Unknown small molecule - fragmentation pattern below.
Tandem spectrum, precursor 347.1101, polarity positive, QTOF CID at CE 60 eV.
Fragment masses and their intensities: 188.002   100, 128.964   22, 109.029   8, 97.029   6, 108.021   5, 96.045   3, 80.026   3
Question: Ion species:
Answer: [M+H]+
Question: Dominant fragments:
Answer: 188.002 C6H6NO4S+; 128.964 C4HO3S+; 109.029 C6H5O2+; 108.021 C6H4O2+; 96.045 C5H6NO+
Question: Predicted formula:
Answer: C14H22N2O4S2
Question: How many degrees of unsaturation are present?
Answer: 5
Question: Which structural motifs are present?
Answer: amide, sulfonamide, thioether, furan
Question: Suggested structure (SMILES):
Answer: CCC1(CC)CN(C(=O)c2cc(S(N)(=O)=O)oc2C)CCS1
